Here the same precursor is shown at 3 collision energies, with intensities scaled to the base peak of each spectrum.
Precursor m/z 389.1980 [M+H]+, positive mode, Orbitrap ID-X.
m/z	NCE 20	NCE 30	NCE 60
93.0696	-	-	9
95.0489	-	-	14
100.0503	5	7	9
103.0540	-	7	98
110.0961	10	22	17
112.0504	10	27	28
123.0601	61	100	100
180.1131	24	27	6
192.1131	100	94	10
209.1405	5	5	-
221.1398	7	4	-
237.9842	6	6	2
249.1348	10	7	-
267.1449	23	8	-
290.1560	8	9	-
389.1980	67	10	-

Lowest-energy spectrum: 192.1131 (C10H14N3O+) on top. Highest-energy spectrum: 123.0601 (C8H8F+) on top.
Molecular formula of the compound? C20H25FN4O3
Which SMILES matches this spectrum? C(Cc1cccc(F)c1)OCC(=O)N1CCC(C2CC2)C1c1n[nH]c(=O)n1C
